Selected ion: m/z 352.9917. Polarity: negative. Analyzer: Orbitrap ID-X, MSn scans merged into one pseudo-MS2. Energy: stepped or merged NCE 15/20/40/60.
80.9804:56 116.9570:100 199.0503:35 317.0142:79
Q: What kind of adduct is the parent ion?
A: [M+Cl]-
Q: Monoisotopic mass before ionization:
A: 318.0230
Q: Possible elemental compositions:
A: C15H11ClN2O2S (-2.1 ppm), C9H11F4N2O2PS (+2.5 ppm), C12H14O6S2 (-2.8 ppm), C8H10F4N4OS2 (-2.9 ppm); 46 CHNOPSFCl formulas within 5 ppm
Q: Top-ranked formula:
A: C15H11ClN2O2S
Q: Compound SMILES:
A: O=C(NCc1ccnc(-c2ccco2)c1)c1ccc(Cl)s1
